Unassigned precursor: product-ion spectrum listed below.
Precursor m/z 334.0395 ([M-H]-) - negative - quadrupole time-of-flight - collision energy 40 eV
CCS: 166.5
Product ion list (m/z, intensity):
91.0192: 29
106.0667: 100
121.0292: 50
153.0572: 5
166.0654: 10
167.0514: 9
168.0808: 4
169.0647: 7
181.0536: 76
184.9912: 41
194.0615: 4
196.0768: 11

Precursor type [M-H]-; M(neutral) = 334.0395 + 1.0073 = 335.0468 Da.
formula_candidates=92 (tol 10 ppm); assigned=C15H13NO6S; error=+1.2 ppm; rdbe=10
What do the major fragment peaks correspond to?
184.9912 C7H5O4S-, loss of C8H7NO2
121.0292 C7H5O2-, loss of C8H7NO4S
106.0667 C7H8N-, loss of C8H4O6S
91.0192 C6H3O-, loss of C9H9NO5S
Correct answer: CN(c1ccccc1C(=O)O)S(=O)(=O)c1ccc2c(c1)OCO2 with formula C15H13NO6S
